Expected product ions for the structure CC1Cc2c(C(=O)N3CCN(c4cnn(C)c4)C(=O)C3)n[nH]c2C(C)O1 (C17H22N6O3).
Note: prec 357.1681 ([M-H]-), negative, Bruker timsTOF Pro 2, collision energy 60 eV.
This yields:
-----
80.050  10%
82.030  12% (C4H4NO-)
91.021  8%
95.027  2% (C4H3N2O-)
105.034  2%
105.047  4% (C6H5N2-)
106.043  5%
106.052  3%
106.055  3% (C6H6N2-)
107.012  5%
107.062  100% (C6H7N2-)
122.035  3% (C5H4N3O-)
129.057  15%
134.048  46%
135.057  3% (C7H7N2O-)
161.058  2%
172.088  38% (C10H10N3-)
179.093  2% (C8H11N4O-)
190.097  7% (C10H12N3O-)
230.104  3% (C11H12N5O-)
-----
Ion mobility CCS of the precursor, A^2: 195.6
